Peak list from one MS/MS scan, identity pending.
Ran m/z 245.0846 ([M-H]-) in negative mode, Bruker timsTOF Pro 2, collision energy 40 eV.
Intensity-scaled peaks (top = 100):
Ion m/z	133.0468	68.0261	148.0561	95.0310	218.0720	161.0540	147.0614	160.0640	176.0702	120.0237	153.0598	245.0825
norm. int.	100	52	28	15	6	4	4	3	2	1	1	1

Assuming [M-H]-, what neutral mass results? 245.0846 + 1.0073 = 246.0919 Da.
17 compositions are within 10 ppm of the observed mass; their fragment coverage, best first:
C9H12F2N4O2 -3.9 ppm, 99%
C12H11FN4O +0.8 ppm, 97%
C10H16FN2O2P -6.0 ppm, 97%
C9H17F3O2S +7.1 ppm, 93%
C7H11F5N4 +6.1 ppm, 90%
Fragments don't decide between C12H11FN4O and C9H12F2N4O2 here. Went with C12H11FN4O (+0.8 ppm, RDBE 9).
Assigned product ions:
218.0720 C11H9FN3O-, loss of hydrogen cyanide (CHN)
148.0561 C9H7FN-, loss of C3H3N3O
133.0468 C9H6F-, loss of C3H4N4O
95.0310 C6H4F-, loss of C6H6N4O
68.0261 C2H2N3-, loss of C10H8FNO
These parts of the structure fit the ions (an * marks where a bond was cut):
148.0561 *NC1CCc2cc(F)ccc21
133.0468 *C1CCc2cc(F)ccc21
95.0310 *c1ccc(F)cc1*
68.0261 *c1c[nH]nn1
Our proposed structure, c1[nH]nnc1C(=O)NC1CCc2cc(F)ccc21, matches the formula C12H11FN4O.
